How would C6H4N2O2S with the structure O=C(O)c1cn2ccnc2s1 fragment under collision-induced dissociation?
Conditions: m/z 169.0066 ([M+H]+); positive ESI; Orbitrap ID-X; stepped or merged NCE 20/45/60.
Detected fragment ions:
mz: [54.0336, 56.9791, 81.0444, 83.9899, 98.0056, 123.0009, 125.0165, 169.0066]
y: [5, 3, 34, 7, 4, 8, 36, 100]
annotation: [null, null, null, null, null, "C5H3N2S+", "C5H5N2S+", "C6H5N2O2S+"]
